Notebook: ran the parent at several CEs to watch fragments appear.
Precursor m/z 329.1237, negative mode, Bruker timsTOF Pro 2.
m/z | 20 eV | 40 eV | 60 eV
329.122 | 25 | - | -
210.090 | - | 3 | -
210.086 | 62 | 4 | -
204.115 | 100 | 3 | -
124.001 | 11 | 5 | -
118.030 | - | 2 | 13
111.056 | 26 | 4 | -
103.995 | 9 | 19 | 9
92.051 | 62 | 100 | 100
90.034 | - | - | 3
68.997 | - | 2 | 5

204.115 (C11H14N3O-) is most intense at low collision energy but is overtaken by 92.051 (C6H6N-) at high collision energy.
Adduct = [M-H]-
Fragments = 210.086 C7H11F3N3O-, 204.115 C11H14N3O-, 124.001 C3HF3NO-, 118.030 C7H4NO-, 111.056 C5H7N2O-, 103.995 C3F2NO-, 92.051 C6H6N-
Formula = C14H17F3N4O2
Smiles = O=C(Cc1ccccn1)N1CCN(C(=O)NCC(F)(F)F)CC1
